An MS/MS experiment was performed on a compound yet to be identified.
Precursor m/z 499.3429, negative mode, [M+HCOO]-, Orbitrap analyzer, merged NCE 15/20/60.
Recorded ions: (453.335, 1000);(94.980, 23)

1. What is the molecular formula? C30H46O3
2. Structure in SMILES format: C=C(C)C1CCC2(C(=O)O)CCC3(C)C(CCC4C5(C)CCC(=O)C(C)(C)C5CCC43C)C12
3. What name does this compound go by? Betulonic acid
